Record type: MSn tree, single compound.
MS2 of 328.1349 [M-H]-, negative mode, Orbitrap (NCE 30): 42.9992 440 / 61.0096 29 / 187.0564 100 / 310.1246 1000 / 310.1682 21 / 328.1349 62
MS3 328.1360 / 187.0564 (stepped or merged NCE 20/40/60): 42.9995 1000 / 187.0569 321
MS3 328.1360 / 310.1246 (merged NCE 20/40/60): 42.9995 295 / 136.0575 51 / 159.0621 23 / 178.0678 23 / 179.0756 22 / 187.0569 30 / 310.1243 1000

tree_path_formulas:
C17H19BNO5-, minus C7H11NO2 gives C10H8BO3-
C17H19BNO5-, minus H2O gives C17H17BNO4-
- Molecular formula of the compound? C17H20BNO5
- Assigned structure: O=C(NC(Cc1coc2ccccc12)B(O)O)C1CC2CCC1O2
